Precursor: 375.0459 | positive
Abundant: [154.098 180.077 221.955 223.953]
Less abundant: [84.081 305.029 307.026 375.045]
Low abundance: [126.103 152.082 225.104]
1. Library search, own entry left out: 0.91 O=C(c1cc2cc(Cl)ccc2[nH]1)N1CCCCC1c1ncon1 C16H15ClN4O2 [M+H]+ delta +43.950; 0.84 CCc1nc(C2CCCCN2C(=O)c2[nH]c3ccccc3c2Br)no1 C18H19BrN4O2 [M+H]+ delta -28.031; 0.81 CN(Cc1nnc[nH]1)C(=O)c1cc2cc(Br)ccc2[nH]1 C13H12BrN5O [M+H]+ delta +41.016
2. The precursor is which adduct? [M+H]+
3. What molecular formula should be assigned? C16H15BrN4O2
4. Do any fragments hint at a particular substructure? 84.081 = tetrahydropyridinium (piperidine type)
5. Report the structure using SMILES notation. O=C(c1[nH]c2ccccc2c1Br)N1CCCCC1c1ncon1
6. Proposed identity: 3-bromo-2-[2-(1,2,4-oxadiazol-3-yl)piperidine-1-carbonyl]-1H-indole
7. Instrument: Bruker timsTOF Pro 2
8. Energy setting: 20 eV
9. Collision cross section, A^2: 172.2
